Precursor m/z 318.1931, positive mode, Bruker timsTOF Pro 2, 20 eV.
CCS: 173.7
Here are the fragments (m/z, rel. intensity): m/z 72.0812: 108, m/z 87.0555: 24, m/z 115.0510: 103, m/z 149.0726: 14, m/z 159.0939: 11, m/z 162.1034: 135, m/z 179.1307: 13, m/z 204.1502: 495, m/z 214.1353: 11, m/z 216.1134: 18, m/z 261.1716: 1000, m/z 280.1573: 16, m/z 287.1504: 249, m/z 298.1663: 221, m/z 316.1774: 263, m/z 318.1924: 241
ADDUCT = [M+H]+
FORMULA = C16H23N5O2
SMILES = CNC(=O)NCC(=O)Nc1ccc2ccn(CCN(C)C)c2c1
